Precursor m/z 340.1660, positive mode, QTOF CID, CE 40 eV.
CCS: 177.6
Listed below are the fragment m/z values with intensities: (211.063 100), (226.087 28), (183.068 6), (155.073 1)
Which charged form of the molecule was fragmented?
[M+H]+
Candidate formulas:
C12H21N9OS (-0.7 ppm), C19H21N3O3 (+1.3 ppm), C14H24F3N3OS (-1.5 ppm), C14H21F4N3O2 (+5.1 ppm); 45 CHNOPSFCl formulas within 10 ppm
Which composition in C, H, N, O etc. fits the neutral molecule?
C19H21N3O3
Unsaturation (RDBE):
11
Molecular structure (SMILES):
COc1ccccc1Nc1ccccc1C(=O)N1CCC(C(N)=O)C1
